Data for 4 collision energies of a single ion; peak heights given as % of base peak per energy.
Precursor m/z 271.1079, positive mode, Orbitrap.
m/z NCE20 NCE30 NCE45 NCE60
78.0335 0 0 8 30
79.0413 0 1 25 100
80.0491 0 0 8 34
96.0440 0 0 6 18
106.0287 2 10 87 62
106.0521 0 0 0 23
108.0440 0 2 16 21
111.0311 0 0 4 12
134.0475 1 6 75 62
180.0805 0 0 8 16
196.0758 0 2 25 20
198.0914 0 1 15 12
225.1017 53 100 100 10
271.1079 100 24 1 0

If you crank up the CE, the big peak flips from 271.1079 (C15H15N2O3+) to 79.0413 (C5H5N+).
ADDUCT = [M+H]+
FRAGMENTS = 225.1017 C14H13N2O+; 134.0475 C7H6N2O+; 108.0440 C6H6NO+; 106.0521 C6H6N2+; 106.0287 C6H4NO+; 80.0491 C5H6N+; 79.0413 C5H5N+; 78.0335 C5H4N+
FORMULA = C15H14N2O3
SMILES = C(=O)(O)C(Cc1ccccc1)NC(=O)c1cccnc1
